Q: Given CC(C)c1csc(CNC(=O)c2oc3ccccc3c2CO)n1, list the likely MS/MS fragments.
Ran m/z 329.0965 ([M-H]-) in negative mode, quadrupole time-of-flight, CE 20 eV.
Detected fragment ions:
m_z: [329.098, 299.087, 117.034, 181.044, 126.038, 147.045]
i: [100, 56, 46, 43, 17, 8]
ion: ["C17H17N2O3S-", "C16H15N2O2S-", "C8H5O-", "C8H9N2OS-", "C6H8NS-", "C9H7O2-"]
